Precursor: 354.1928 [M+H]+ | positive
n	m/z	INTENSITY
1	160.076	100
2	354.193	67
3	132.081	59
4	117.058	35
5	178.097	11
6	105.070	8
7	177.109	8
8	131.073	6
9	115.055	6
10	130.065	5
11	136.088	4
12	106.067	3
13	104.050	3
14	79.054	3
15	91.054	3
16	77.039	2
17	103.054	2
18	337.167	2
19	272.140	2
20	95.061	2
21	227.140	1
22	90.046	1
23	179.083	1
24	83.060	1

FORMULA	C19H23N5O2
FRAGMENTS	178.097 C9H12N3O+, 160.076 C10H10NO+, 136.088 C7H10N3+, 132.081 C9H10N+, 131.073 C9H9N+, 130.065 C9H8N+, 117.058 C8H7N+, 115.055 C9H7+
RDBE	11
SMILES	Cc1nc(C2CC2)ccc1C(=O)NC1CCC(=O)NC1c1ccnn1C
INSTRUMENT	Bruker timsTOF Pro 2
COLLISION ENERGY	stepped 20/40/60 eV
CCS	192.6
